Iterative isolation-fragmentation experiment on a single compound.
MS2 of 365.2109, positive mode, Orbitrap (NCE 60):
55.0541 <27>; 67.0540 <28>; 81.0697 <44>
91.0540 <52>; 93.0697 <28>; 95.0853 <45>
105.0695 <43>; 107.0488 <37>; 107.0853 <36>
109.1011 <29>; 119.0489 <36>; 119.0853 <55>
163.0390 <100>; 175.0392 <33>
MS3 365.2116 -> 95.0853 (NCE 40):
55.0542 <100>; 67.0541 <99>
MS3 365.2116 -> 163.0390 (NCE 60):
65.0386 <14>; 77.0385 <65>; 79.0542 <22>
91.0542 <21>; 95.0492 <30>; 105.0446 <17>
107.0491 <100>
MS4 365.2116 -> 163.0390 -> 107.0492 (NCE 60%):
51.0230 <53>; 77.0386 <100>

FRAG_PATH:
C24H29O3+ -(C17H18O3)-> C7H11+
C24H29O3+ -(C15H22)-> C9H7O3+ -(C2O2)-> C7H7O+
Name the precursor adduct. [M+H-H2O]+. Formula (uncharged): C24H30O4. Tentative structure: C=C1CCC2C(C)(C)C(O)CCC2(C)C1COc1ccc2ccc(=O)oc2c1. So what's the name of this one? Gummosin.
